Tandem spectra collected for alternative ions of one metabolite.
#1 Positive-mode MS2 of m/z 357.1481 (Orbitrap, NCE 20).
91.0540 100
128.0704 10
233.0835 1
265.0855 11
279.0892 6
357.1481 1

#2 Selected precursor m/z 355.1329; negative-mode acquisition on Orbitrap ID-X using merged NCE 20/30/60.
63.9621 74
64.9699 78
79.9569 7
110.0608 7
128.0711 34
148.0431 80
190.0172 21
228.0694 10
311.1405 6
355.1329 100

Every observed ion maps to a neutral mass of 356.1408 from 357.1481 as [M+H]+, 356.1402 from 355.1329 as [M-H]-.
formula: C16H24N2O5S
fragments: from the [M+H]+ precursor, 265.0855 C9H17N2O5S+, 128.0704 C6H10NO2+, 91.0540 C7H7+
smiles: N1(S(=O)(=O)N(CCOC)Cc2ccccc2)CCC(C(=O)O)CC1
